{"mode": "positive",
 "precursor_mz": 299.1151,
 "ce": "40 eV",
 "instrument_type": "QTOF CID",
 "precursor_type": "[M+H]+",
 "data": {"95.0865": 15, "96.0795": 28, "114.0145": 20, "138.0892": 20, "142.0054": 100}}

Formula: C14H19ClN2O3. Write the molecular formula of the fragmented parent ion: C14H20ClN2O3+. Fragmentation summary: 142.0054 C6H5ClNO+; 96.0795 C6H10N+; 95.0865 C7H11+. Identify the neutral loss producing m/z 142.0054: C8H15NO2. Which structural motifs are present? carboxylic acid, amide, piperidine, aryl chloride. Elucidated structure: Cn1cc(Cl)cc1C(=O)N1CCCC(CCC(=O)O)C1.
